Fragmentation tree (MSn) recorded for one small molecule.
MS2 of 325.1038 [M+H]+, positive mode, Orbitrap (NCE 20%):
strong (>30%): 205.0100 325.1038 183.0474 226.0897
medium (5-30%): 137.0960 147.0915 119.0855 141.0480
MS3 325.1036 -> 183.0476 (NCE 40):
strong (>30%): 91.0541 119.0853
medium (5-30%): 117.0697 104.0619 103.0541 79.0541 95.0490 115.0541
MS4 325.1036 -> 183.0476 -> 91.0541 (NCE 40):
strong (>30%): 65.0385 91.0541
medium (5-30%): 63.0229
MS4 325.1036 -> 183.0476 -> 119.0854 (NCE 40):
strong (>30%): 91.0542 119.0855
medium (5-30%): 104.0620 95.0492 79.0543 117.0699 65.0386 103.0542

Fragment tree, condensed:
C15H21N2O2S2+ -(C6H10N2S)-> C9H11O2S+ -(O2S)-> C9H11+
{"formula": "C15H20N2O2S2", "smiles": "Cc1cc(C)c(S(=O)(=O)N(C)CCc2nccs2)c(C)c1"}
